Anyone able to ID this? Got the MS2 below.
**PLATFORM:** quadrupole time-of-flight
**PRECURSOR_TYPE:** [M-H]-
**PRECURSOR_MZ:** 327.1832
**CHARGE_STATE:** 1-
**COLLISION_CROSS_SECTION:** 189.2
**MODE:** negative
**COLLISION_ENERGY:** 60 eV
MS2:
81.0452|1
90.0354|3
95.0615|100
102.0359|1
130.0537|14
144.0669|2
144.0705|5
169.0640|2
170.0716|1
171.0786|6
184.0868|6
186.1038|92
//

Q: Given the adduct [M-H]-, what is the neutral mass? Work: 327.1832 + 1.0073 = 328.1905 Da.
Mass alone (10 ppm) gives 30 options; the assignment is C18H24N4O2, error +1.7 ppm, RDBE 9.
Going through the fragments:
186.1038 C11H12N3-, loss of C7H11NO2
184.0868 C11H10N3-, loss of C7H13NO2
144.0705 C9H8N2-, loss of C9H15N2O2
130.0537 C8H6N2-, loss of C10H17N2O2
95.0615 C5H7N2-, loss of C13H16N2O2
Fragment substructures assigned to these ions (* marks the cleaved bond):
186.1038 *Nc1cccc(-n2nc(C)cc2C)c1
184.0868 *Nc1cccc(-n2nc(C)cc2C)c1
95.0615 *n1nc(C)cc1C
In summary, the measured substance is Cc1cc(C)n(-c2cccc(NC(=O)C(N)C3CCOCC3)c2)n1, of composition C18H24N4O2.
